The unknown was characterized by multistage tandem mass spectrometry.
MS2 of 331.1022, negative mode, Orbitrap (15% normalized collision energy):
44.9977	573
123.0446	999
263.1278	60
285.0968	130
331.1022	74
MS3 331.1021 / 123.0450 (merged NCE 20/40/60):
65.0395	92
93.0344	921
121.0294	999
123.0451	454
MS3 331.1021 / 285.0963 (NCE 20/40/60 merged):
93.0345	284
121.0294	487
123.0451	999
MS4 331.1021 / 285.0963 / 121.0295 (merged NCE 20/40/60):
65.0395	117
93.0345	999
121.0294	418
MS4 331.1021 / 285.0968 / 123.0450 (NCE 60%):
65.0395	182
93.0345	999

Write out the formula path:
C14H19O9-, minus C7H12O7 gives C7H7O2-
C14H19O9-, minus CH2O2 gives C13H17O7-, minus C6H12O5 gives C7H5O2-
C14H19O9-, minus CH2O2 gives C13H17O7-, minus C6H10O5 gives C7H7O2-
ADDUCT: [M+HCOO]-
FORMULA: C13H18O7
CLASS: Organic oxygen compounds > Organooxygen compounds > Carbohydrates and carbohydrate conjugates
NP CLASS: Shikimates and Phenylpropanoids; Phenolic acids (C6-C1); Simple phenolic acids
NAME: salicin
SMILES: OCc1ccccc1OC1OC(CO)C(O)C(O)C1O
